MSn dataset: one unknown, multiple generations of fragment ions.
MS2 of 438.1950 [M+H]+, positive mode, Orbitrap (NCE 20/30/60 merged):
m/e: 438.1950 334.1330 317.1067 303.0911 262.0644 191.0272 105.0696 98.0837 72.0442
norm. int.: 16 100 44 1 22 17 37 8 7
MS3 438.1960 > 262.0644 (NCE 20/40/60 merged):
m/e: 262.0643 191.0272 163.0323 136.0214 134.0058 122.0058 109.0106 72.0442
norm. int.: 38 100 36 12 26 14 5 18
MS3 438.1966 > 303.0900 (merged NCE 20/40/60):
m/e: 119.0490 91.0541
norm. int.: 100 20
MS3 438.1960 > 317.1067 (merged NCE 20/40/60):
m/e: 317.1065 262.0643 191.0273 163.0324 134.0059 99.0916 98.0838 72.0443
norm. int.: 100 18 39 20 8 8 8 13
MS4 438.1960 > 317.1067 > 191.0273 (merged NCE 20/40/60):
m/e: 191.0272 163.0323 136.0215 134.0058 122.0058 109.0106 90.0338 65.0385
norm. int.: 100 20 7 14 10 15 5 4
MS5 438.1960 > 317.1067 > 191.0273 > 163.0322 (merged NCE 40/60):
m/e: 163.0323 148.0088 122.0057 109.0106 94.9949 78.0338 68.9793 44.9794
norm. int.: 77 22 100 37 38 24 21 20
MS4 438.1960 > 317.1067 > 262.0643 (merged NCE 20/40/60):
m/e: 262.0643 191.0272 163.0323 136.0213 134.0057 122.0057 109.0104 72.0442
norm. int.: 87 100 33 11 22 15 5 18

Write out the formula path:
C23H28N5O2S+ -(C11H16N2)-> C12H12N3O2S+
C23H28N5O2S+ -(C9H13N)-> C14H15N4O2S+
C23H28N5O2S+ -(C8H11N)-> C15H17N4O2S+ -(C6H10N2O)-> C9H7N2OS+ -(CO)-> C8H7N2S+
C23H28N5O2S+ -(C8H11N)-> C15H17N4O2S+ -(C3H5N)-> C12H12N3O2S+
{"formula": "C23H27N5O2S", "smiles": "CC(NC(=O)Cn1nc(C(=O)N2CCN(C)CC2)cc1-c1cccs1)c1ccccc1"}
